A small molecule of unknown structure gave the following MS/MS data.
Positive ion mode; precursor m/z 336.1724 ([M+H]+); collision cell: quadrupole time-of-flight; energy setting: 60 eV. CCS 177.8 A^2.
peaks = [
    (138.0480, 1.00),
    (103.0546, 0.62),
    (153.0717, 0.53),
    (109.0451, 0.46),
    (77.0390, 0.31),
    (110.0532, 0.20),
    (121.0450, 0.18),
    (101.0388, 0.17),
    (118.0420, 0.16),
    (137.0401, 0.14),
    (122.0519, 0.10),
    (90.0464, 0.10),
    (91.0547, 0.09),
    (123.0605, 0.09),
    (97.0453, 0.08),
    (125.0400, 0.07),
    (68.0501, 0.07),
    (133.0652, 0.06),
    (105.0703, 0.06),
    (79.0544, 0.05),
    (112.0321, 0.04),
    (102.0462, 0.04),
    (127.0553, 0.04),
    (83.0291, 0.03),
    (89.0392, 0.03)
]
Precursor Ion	C17H23FN3O3+
Fragments	153.0717 C9H10FO+; 110.0532 C7H7F+; 109.0451 C7H6F+; 103.0546 C8H7+; 77.0390 C6H5+
Diagnostic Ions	109.0451 = fluorobenzyl; 91.0547 = benzyl/tropylium; 77.0390 = phenyl
Formula	C17H22FN3O3
Groups	methoxy; urea; benzene ring; aryl fluoride
Smiles	N(C)(Cc1c(C)noc1C)C(=O)NC(C)c1ccc(OC)c(F)c1
